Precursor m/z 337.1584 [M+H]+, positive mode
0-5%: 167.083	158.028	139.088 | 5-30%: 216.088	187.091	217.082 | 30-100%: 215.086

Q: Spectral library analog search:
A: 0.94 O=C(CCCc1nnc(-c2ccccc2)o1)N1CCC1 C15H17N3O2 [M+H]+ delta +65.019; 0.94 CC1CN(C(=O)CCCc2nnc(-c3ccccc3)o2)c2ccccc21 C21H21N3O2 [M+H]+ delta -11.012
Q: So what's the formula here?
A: C17H24N2O3S
Q: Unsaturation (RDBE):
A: 7
Q: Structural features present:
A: imide; urea; thioether; benzene ring
Q: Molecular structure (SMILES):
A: CSCCC1NC(=O)N(CCCOc2cc(C)ccc2C)C1=O
Q: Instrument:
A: Bruker timsTOF Pro 2
Q: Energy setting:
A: 20 eV
Q: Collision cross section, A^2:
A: 182.5
